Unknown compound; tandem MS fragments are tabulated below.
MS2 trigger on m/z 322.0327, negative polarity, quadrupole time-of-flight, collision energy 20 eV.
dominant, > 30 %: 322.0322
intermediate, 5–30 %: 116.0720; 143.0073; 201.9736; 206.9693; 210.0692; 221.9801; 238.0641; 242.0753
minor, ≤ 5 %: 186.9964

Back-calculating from [M-H]-, 322.0327 + 1.0073 yields a neutral mass of 323.0400 Da.
Formula: C12H15ClFNO4S, +1.7 ppm, RDBE 5 (one of 88 candidates at 10 ppm).
Proposed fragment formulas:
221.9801 C7H6ClFNO2S-, loss of C5H8O2
206.9693 C7H5ClFO2S-, loss of C5H9NO2
201.9736 C7H5ClNO2S-, loss of C5H9FO2
143.0073 C7H5ClF-, loss of C5H9NO4S
116.0720 C5H10NO2-, loss of C7H4ClFO2S
Substructures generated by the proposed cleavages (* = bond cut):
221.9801 *NS(=O)(=O)Cc1cc(Cl)ccc1F
206.9693 *S(=O)(=O)Cc1cc(Cl)ccc1F
201.9736 *NS(=O)(=O)Cc1cc(Cl)ccc1*
143.0073 *Cc1cc(Cl)ccc1F
Output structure CC(C)C(NS(=O)(=O)Cc1cc(Cl)ccc1F)C(=O)O, formula C12H15ClFNO4S.
